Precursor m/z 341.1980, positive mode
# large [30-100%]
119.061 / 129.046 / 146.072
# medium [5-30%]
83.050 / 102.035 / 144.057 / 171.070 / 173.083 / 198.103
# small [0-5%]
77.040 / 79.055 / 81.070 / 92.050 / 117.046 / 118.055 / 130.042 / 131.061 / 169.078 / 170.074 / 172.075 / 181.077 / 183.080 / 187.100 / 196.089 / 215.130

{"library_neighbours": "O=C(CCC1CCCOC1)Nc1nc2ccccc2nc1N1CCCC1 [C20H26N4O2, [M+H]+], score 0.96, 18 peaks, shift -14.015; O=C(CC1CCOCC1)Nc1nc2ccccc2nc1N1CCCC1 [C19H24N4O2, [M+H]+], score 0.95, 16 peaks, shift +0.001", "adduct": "[M+H]+", "formula": "C19H24N4O2", "precursor_ion": "C19H25N4O2+", "fragments": "146.072 C8H8N3+; 129.046 C8H5N2+; 83.050 C5H7O+", "smiles": "O=C(CCC1CCOC1)Nc1nc2ccccc2nc1N1CCCC1", "instrument": "Bruker timsTOF Pro 2", "collision_energy": "60 eV", "ccs": "184.1"}
